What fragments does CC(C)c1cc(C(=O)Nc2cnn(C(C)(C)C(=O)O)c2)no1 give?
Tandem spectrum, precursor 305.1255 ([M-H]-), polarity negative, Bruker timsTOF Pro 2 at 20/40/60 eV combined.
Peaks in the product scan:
peak_mz	Abundance	ion
305.125	0.72	C14H17N4O4-
246.113	0.10
234.125	0.35
193.099	0.07
176.084	0.11
164.083	0.05	C8H10N3O-
148.052	0.05	C7H6N3O-
110.062	1.00	C6H8NO-
